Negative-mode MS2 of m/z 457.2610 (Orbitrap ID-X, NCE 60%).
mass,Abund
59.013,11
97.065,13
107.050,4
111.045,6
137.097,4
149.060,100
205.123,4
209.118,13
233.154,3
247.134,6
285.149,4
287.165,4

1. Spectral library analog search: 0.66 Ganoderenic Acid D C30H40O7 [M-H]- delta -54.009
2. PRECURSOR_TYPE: [M-H]-
3. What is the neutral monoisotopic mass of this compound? 458.2668
4. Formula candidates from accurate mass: C25H35FN4O3 (-2.3 ppm), C27H38O6 (+3.1 ppm), C18H35FN10OS (-3.8 ppm); 54 CHNOPSFCl formulas within 5 ppm
5. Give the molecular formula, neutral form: C27H38O6
6. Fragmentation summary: 247.134 C15H19O3-, 209.118 C12H17O3-, 149.060 C9H9O2-, 97.065 C6H9O-, 59.013 C2H3O2-
7. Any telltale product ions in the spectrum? 59.013 = acetate or sugar cross-ring ion
8. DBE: 9
9. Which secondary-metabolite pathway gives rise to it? Terpenoids / Triterpenoids
10. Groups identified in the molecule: carboxylic acid, ketone, alcohol, steroid-type tetracycle
11. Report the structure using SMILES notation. CC(CCC(=O)O)C1CC(=O)C2(C)C3=C(C(=O)CC12C)C1(C)CCC(=O)C(C)(C)C1CC3O
12. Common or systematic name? lucidenic acid A
